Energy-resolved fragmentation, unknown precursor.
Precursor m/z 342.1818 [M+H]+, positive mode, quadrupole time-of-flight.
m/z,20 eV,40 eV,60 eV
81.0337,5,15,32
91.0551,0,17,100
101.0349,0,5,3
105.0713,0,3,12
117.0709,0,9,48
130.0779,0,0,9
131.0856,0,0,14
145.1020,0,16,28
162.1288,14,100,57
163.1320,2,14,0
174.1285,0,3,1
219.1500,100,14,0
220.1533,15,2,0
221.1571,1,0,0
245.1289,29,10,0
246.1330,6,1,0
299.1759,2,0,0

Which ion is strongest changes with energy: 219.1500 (C13H19N2O+) at the low end, 91.0551 (C7H7+) at the high end.
{"fragments": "245.1289 C14H17N2O2+, 219.1500 C13H19N2O+, 162.1288 C11H16N+, 145.1020 C11H13+, 131.0856 C10H11+, 117.0709 C9H9+, 105.0713 C8H9+, 91.0551 C7H7+", "formula": "C19H23N3O3", "smiles": "O=C(CNC(=O)N1CCC(Cc2ccccc2)C1)NCc1ccco1"}
